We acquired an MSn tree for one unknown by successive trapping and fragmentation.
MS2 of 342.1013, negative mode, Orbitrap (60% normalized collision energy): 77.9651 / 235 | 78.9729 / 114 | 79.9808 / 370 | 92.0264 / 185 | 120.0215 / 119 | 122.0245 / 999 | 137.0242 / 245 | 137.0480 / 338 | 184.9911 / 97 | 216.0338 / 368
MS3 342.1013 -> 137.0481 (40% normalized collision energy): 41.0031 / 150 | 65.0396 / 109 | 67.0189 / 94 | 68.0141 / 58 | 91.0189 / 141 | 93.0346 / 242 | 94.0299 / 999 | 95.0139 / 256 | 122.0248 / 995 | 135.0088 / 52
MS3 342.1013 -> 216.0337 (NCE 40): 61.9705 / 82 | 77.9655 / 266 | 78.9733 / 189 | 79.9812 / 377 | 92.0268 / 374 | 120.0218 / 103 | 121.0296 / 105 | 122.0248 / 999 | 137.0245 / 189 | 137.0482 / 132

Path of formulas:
C15H20NO6S- -(C7H10O2)-> C8H10NO4S-
1. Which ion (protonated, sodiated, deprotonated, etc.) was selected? [M-H]-
2. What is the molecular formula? C15H21NO6S
3. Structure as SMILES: COc1ccc(OC)c(S(=O)(=O)NC2(CC(=O)O)CCCC2)c1
